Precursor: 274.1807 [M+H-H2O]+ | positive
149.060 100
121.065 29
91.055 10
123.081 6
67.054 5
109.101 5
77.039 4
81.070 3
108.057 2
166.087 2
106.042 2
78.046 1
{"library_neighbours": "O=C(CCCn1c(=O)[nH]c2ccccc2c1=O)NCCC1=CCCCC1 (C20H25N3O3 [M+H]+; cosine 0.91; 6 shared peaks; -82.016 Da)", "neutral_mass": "291.1834", "formula": "C17H25NO3", "fragments": "149.060 C9H9O2+, 121.065 C8H9O+, 91.055 C7H7+", "diagnostic_ions": "77.039 = phenyl", "smiles": "COc1ccc(C(=O)NCC2(O)CCCCCC2)c(C)c1", "instrument": "Bruker timsTOF Pro 2", "collision_energy": "40 eV", "ccs": "166.5"}
